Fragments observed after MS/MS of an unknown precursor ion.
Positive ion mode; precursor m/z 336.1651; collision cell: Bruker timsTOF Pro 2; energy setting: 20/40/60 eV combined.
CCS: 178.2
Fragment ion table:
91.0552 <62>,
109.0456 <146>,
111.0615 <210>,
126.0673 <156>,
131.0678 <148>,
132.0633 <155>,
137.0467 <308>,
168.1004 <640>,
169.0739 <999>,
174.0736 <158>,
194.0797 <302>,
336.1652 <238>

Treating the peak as [M+H]+ leaves a neutral of 336.1651 - 1.0073 = 335.1578 Da.
Elemental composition C13H20F3N5O2 (+2.7 ppm, RDBE 5), picked from 33 formulas within 10 ppm.
What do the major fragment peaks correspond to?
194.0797 C8H11F3NO+, loss of C5H10N4O
169.0739 C6H9N4O2+, loss of C7H12F3N
168.1004 C7H13F3N+, loss of C6H8N4O2
132.0633 C6H8F2N+, loss of C7H13FN4O2
131.0678 C7H9F2+, loss of C6H12FN5O2
Fragment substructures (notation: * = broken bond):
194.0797 *C(=O)N1CCCC(C(F)(F)F)C1C
169.0739 *C(=O)NCc1nnc(COC)[nH]1
168.1004 *N1CCCC(C(F)(F)F)C1C
Assigned: N-{[5-(methoxymethyl)-4H-1,2,4-triazol-3-yl]methyl}-2-methyl-3-(trifluoromethyl)piperidine-1-carboxamide / C13H20F3N5O2 / COCc1nnc(CNC(=O)N2CCCC(C(F)(F)F)C2C)[nH]1
